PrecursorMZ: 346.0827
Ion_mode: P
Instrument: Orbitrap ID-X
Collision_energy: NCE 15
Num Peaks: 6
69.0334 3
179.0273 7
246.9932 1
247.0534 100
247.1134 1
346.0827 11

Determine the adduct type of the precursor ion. [M+H]+. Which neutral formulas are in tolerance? C14H14F3N3O2S (-1.3 ppm), C17H13F2N3OS (+2.0 ppm), C16H18ClF2NOS (-3.3 ppm), C17H16NO5P (-3.4 ppm), C10H18Cl2FN5O3 (-4.8 ppm); 47 CHNOPSFCl formulas within 5 ppm. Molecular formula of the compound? C14H14F3N3O2S. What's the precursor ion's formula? C14H15F3N3O2S+. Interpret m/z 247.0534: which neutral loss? C2H4F3N. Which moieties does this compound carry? amide, thiophene, trifluoromethyl. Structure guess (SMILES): CC(Cn1nc(-c2cccs2)ccc1=O)C(=O)NCC(F)(F)F.
